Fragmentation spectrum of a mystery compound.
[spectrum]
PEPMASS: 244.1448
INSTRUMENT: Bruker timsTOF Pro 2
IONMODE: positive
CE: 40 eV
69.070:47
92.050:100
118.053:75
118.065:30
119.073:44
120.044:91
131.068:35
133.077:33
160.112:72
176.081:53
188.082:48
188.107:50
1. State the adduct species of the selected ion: [M+H]+
2. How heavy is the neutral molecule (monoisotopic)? 243.1372
3. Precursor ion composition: C14H18N3O+
4. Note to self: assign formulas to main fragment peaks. 188.082 C10H10N3O+; 176.081 C9H10N3O+; 160.112 C11H14N+; 118.053 C7H6N2+; 92.050 C6H6N+
5. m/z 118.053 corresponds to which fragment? C7H6N2+
6. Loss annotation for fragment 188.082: C4H8
7. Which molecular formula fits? C14H17N3O
8. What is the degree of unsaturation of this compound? 8
9. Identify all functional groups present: aniline nitrogen; benzene ring
10. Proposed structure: Cc1nnc(-c2cccc(NCC3CC3C)c2)o1
